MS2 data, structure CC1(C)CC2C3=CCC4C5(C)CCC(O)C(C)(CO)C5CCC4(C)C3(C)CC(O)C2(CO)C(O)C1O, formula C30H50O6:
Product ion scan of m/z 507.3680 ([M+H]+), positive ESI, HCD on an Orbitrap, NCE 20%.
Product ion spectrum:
strong (>30%): 471.346 453.336 435.326
medium (5-30%): 441.336 423.325 417.315 405.316 395.294 336.098 264.076 247.169 229.158 223.169 219.138 217.158 207.174 205.158 201.163 85.028
